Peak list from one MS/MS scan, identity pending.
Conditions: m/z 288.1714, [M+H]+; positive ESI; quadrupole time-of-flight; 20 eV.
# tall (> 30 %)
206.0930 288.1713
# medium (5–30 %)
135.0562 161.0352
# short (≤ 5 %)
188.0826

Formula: C16H21N3O2
Smiles: CCN(C(=O)c1ccc2oc(N)nc2c1)C1CCCCC1
